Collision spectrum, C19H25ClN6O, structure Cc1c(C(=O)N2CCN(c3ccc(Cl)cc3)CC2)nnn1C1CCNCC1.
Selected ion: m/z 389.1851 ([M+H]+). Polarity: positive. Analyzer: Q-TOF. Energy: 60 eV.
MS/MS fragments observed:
s >30%: 82.0658; 84.0811; 108.0819; 136.0762; 138.0110 | m 5-30%: 84.0454; 110.9996; 117.0574; 124.0763; 140.0264; 154.0417; 166.0419
